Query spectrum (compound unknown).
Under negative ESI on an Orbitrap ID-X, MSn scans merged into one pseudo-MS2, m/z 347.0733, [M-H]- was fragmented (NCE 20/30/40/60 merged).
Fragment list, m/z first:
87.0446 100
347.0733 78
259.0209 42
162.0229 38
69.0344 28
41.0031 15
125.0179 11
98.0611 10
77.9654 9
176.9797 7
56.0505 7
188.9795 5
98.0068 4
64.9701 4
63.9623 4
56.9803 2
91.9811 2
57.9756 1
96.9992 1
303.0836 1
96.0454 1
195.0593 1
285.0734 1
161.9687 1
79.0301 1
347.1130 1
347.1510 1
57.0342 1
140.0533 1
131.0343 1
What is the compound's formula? C13H20N2O5S2
Groups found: carboxylic acid; alcohol; sulfonamide; piperidine; thiazole
SMILES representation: c1(S(=O)(=O)N2CCC(O)(C(C)(C)C(=O)O)CC2)cnc(C)s1
